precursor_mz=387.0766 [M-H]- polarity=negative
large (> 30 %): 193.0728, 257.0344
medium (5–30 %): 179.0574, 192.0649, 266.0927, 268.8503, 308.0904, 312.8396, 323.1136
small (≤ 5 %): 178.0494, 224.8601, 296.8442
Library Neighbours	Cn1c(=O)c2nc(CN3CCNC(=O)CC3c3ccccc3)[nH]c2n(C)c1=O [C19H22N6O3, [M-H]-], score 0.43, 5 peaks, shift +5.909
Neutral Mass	388.0841
Formula	C17H16N4O5S
Fragments	308.0904 C16H12N4O3-, 257.0344 C8H9N4O4S-, 193.0728 C8H9N4O2-, 192.0649 C8H8N4O2-, 179.0574 C7H7N4O2-
Smiles	Cn1c(=O)c2c(nc(S(C)(=O)=O)n2C)n(CC#Cc2cccc(O)c2)c1=O
Instrument	Orbitrap ID-X
Collision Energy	NCE 30
